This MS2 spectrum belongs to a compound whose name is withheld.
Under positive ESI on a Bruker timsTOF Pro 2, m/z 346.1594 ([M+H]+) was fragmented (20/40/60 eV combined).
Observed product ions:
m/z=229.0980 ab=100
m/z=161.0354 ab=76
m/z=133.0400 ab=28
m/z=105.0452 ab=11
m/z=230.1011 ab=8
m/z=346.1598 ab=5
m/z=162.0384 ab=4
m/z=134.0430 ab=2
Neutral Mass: 345.1511
Precursor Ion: C18H24N3O2S+
Fragments: 229.0980 C13H13N2O2+, 161.0354 C8H5N2O2+, 133.0400 C7H5N2O+, 105.0452 C6H5N2+
Formula: C18H23N3O2S
Rdbe: 9
Groups: amide; thioether; benzene ring; imidazole
Smiles: O=C(c1ccc2c(c1)[nH]c(=O)n2C1CCCC1)N1CCCSCC1
